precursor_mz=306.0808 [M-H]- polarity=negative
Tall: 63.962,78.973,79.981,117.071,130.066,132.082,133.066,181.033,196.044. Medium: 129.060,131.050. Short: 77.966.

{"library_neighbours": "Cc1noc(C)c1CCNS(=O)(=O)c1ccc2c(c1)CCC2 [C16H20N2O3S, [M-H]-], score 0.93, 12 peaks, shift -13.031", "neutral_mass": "307.0878", "formula": "C15H17NO4S", "name": "(2S)-2-(2,3-dihydro-1H-indene-5-sulfonamido)hex-5-ynoic acid", "smiles": "C#CCCC(NS(=O)(=O)c1ccc2c(c1)CCC2)C(=O)O", "instrument": "Bruker timsTOF Pro 2", "collision_energy": "60 eV", "ccs": "173.7"}
